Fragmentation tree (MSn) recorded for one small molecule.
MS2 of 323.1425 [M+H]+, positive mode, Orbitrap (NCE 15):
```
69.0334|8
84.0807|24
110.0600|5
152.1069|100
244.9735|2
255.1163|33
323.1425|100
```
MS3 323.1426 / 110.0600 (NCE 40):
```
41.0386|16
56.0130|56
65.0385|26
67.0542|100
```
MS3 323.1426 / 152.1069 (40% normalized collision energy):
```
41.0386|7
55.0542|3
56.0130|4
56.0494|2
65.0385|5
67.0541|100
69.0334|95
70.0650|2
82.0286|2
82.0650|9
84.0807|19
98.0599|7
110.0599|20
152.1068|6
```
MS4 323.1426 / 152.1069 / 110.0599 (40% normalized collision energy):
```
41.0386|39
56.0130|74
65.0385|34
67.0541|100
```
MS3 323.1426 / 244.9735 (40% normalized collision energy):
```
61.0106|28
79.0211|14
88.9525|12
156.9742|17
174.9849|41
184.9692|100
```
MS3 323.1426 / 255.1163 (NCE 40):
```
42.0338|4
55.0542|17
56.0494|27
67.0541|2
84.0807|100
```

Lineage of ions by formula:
C16H23N2O3S+, minus C10H15NO2S gives C6H8NO+
C16H23N2O3S+, minus C7H9NO2S gives C9H14NO+, minus C3H6 gives C6H8NO+
C16H23N2O3S+, minus C4H4O gives C12H19N2O2S+
Q: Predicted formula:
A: C16H22N2O3S
Q: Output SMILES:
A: Cc1ccccc1S(=O)(=O)NC1CCN(C(=O)C2CC2)CC1
